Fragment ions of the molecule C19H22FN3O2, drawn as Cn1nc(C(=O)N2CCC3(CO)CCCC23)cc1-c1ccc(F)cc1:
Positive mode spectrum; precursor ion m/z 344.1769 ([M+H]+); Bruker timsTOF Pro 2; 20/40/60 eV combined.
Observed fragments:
big peaks, > 30 %: 203.0627 [C11H8FN2O+], 344.1778 [C19H23FN3O2+]
mid-size peaks, 5–30 %: 134.0407
small peaks, ≤ 5 %: 107.0298
